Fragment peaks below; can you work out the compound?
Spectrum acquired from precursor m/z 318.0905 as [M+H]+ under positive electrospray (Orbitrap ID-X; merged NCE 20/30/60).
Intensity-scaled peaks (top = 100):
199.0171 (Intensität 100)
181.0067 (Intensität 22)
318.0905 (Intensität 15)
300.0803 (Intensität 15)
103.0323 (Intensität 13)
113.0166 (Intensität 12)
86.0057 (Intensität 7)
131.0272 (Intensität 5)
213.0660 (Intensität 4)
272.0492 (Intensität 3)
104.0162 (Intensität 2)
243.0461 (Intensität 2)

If [M+H]+ is correct, the neutral compound is 318.0905 - 1.0073 = 317.0832 Da.
Got 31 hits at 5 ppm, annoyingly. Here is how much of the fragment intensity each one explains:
C15H15N3O3S -0.6 ppm, 100%
C10H16ClN7OS +2.1 ppm, 100%
C10H18F3N3OS2 -3.5 ppm, 99%
C12H16FN3O4S -4.2 ppm, 97%
Coverage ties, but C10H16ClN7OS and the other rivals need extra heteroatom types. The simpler C15H15N3O3S is right (-0.6 ppm; RDBE 10).
Main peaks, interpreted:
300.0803 C15H14N3O2S+, loss of water (H2O)
181.0067 C7H5N2O2S+, loss of C8H11NO
113.0166 C4H5N2S+, loss of C11H11NO3
Suggested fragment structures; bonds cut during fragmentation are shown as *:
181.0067 *C(=O)c1cnc2n(c1=O)CCS2
Note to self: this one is CCOc1ccc(NC(=O)c2cnc3n(c2=O)CCS3)cc1, C15H15N3O3S.
